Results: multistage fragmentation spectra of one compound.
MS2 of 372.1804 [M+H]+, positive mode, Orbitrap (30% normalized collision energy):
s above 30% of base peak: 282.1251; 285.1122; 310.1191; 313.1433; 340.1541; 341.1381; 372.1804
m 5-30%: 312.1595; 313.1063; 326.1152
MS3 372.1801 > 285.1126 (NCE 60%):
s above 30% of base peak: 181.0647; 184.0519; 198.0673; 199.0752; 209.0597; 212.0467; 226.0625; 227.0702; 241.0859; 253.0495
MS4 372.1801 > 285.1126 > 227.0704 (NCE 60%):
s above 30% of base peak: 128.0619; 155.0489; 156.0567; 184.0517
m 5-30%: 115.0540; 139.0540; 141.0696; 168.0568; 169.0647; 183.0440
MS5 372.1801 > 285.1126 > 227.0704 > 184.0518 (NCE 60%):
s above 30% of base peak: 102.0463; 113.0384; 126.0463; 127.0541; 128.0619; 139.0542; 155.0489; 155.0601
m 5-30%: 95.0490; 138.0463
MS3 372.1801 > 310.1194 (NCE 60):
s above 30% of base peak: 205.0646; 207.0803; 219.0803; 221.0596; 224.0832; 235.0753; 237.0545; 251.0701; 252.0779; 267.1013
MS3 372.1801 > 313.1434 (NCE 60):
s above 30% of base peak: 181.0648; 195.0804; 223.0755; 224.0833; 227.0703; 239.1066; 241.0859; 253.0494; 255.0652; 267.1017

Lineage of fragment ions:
C21H26NO5+ -(C4H9NO)-> C17H17O4+ -(C3H6O)-> C14H11O3+ -(C2H3O)-> C12H8O2+
C21H26NO5+ -(C2H8NO)-> C19H18O4+
C21H26NO5+ -(C2H5NO)-> C19H21O4+
Which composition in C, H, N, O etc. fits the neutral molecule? C21H25NO5
Chemical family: Hydrocarbon derivatives > Tropones
Natural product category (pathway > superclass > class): Alkaloids > Tyrosine alkaloids > Phenethylisoquinoline alkaloids
Compound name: Demecolcine
Candidate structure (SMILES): CNC1CCc2cc(OC)c(OC)c(OC)c2-c2ccc(OC)c(=O)cc21
Reported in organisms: Colchicum autumnale, Colchicum robustum, Colchicum speciosum, among others
